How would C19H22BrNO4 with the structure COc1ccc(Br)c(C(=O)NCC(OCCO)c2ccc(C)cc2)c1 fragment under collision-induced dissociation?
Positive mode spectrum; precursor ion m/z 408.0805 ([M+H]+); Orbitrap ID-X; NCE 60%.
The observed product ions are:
strong (>30%): 212.9547 124.0515
medium (5-30%): 78.0460 169.9358
weak (<5%): 202.9699 172.9595 156.9644
